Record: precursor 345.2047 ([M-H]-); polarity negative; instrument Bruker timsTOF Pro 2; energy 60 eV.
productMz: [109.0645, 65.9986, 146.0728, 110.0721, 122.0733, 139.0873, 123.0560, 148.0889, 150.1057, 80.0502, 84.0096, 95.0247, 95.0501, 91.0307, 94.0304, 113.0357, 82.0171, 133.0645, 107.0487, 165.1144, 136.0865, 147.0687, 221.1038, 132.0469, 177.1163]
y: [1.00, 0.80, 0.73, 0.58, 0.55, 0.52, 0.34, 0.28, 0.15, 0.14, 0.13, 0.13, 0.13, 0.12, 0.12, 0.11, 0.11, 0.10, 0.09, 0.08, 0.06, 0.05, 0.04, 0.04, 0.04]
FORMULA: C17H26N6O2
GROUPS: amide; secondary amine
SMILES: CCc1nc2n(n1)CC(NCC(=O)Nc1cc(C(C)(C)C)no1)CC2
